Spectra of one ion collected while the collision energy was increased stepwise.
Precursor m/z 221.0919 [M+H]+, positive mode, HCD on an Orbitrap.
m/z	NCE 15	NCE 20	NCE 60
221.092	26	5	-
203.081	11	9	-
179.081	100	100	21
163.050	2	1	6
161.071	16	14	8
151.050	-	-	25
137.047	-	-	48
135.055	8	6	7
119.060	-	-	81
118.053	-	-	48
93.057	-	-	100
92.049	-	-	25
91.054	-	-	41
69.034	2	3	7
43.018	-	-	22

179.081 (C9H11N2O2+) is most intense at low collision energy but is overtaken by 93.057 (C6H7N+) at high collision energy.
{"formula": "C11H12N2O3", "smiles": "CC1CC(=O)Nc2cc(C(=O)O)ccc2N1"}
